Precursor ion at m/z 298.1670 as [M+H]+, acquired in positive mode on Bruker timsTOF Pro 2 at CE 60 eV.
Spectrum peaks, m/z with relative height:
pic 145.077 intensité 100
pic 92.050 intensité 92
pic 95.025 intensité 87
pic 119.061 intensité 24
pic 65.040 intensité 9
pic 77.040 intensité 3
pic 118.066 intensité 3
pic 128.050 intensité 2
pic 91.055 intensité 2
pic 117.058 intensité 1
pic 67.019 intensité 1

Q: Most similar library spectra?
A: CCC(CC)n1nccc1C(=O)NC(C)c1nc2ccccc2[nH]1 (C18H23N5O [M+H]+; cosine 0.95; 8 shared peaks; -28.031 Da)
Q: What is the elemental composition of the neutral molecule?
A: C16H19N5O
Q: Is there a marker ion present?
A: 77.040 = phenyl
Q: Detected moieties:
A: amide; benzene ring; imidazole; pyrazole
Q: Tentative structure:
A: CC(NC(=O)c1ccnn1C(C)C)c1nc2ccccc2[nH]1
Q: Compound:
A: N-[(1S)-1-(1H-1,3-benzodiazol-2-yl)ethyl]-1-(propan-2-yl)-1H-pyrazole-5-carboxamide
